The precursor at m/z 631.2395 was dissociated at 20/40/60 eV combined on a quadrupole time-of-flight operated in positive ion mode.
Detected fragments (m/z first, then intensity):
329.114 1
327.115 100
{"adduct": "[2M+Na]+", "formula": "C16H20N2O2S"}
